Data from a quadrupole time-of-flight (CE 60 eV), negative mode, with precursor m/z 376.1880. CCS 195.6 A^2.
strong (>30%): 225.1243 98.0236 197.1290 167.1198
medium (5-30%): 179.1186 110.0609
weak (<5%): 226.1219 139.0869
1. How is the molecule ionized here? [M+HCOO]-
2. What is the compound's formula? C18H25N3O3
3. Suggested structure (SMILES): O=C(NCCCN1CCOCC1)C1CC(=O)N(c2ccccc2)C1
4. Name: N-[3-(morpholin-4-yl)propyl]-5-oxo-1-phenylpyrrolidine-3-carboxamide
